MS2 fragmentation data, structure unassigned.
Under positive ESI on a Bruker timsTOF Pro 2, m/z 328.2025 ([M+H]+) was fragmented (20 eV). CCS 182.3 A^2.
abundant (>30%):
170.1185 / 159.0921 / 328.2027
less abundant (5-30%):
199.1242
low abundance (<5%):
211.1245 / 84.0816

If [M+H]+ is correct, the neutral compound is 328.2025 - 1.0073 = 327.1952 Da.
Searched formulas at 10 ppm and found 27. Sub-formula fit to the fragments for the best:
C12H25N9S -0.4 ppm, 95%
C19H25N3O2 +1.7 ppm, 100%
C9H23F2N9O2 +2.9 ppm, 100%
C9H26FN9OS -3.9 ppm, 95%
Tie-break: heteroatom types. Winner C19H25N3O2 (+1.7 ppm, RDBE 9); runner-up C9H23F2N9O2 needs more element kinds.
Peak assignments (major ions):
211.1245 C14H15N2+, loss of C5H11NO2
199.1242 C13H15N2+, loss of C6H11NO2
170.1185 C9H16NO2+, loss of C10H10N2
159.0921 C10H11N2+, loss of C9H15NO2
Pieces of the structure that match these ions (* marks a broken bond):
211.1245 *CCCC(*)c1nc(-c2ccccc2)c(C)[nH]1
199.1242 *CCC(*)c1nc(-c2ccccc2)c(C)[nH]1
170.1185 *C1CCCN1CC1(CO)COC1
159.0921 *c1nc(-c2ccccc2)c(C)[nH]1
Thus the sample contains (3-{[2-(5-methyl-4-phenyl-1H-imidazol-2-yl)pyrrolidin-1-yl]methyl}oxetan-3-yl)methanol (C19H25N3O2), drawn as [nH]1c(C2CCCN2CC2(CO)COC2)nc(-c2ccccc2)c1C.
